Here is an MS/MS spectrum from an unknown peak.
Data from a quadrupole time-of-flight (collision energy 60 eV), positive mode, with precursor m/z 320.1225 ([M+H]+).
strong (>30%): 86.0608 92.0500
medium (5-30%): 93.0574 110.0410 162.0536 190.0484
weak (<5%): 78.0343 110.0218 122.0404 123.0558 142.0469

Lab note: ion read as [M+H]+, so M = 320.1225 - 1.0073 = 319.1152 Da.
Of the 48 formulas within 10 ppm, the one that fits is C13H16F3N3O3 (+2.7 ppm, RDBE 6).
Fragment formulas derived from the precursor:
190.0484 C8H7F3NO+, loss of C5H10N2O2
162.0536 C7H7F3N+, loss of C6H10N2O3
93.0574 C6H7N+, loss of C7H10F3N2O3
92.0500 C6H6N+, loss of C7H11F3N2O3
86.0608 C4H8NO+, loss of C9H9F3N2O2
Bond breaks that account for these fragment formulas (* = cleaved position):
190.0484 *Cc1cccnc1OCC(F)(F)F
93.0574 *Cc1cccnc1*
92.0500 *Cc1cccnc1*
86.0608 *C1COCCN1
Formula C13H16F3N3O3 - structure O=C(NCc1cccnc1OCC(F)(F)F)C1COCCN1.
